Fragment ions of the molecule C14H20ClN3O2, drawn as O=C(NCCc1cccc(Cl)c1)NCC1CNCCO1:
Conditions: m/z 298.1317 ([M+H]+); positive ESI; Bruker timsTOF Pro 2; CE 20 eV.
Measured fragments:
peaks = {98.060: (4, "C5H8NO+"), 100.076: (3, "C5H10NO+"), 117.103: (29, "C5H13N2O+"), 139.032: (3, "C8H8Cl+"), 143.082: (100, "C6H11N2O2+"), 156.058: (20, "C8H11ClN+"), 298.132: (12, "C14H21ClN3O2+")}
CCS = 159.7
